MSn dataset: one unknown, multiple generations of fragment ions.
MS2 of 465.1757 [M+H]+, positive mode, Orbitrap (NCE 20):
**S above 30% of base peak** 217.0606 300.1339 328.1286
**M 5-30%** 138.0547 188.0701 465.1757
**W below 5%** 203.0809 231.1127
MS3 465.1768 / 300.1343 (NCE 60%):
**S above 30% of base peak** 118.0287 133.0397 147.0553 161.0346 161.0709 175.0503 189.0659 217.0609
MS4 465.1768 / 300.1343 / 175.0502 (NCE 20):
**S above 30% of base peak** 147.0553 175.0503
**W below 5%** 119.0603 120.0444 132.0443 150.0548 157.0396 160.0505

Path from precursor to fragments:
C24H25N4O6+, minus C8H7NO3 gives C16H18N3O3+, minus C7H11NO gives C9H7N2O2+
{"formula": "C24H24N4O6", "smiles": "CCn1c(=O)[nH]c2cc(C(=O)N3CCC(C(=O)Nc4ccc5c(c4)OCO5)CC3)ccc2c1=O"}
